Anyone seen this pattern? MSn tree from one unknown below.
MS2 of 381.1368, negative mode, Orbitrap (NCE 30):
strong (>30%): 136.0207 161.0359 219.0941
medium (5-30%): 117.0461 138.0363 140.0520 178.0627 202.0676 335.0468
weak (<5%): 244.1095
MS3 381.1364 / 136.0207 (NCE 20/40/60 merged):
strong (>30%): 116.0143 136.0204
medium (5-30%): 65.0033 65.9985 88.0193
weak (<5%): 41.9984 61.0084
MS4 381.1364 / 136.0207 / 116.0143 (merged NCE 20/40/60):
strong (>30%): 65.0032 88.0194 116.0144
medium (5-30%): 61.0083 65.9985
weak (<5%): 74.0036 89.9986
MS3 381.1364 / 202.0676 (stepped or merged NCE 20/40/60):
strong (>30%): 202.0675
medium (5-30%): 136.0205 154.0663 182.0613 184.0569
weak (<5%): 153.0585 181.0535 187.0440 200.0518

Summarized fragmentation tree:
C20H18FN4O3-, minus C13H15N3O2 gives C7H3FNO-, minus FH gives C7H2NO-
C20H18FN4O3-, minus C8H9N3O2 gives C12H9FNO-
Adduct	[M-H]-
Formula	C20H19FN4O3
Smiles	O=C(NCC(=O)N1CCC(c2noc3cc(F)ccc23)CC1)c1cccnc1
